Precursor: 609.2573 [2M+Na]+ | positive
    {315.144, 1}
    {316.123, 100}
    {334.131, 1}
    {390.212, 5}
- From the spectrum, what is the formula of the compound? C15H17F2N3O
- Can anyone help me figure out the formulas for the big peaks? 316.123 C15H17F2N3NaO+
- Which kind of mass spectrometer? Bruker timsTOF Pro 2
- Energy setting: 40 eV
- CCS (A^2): 290.5
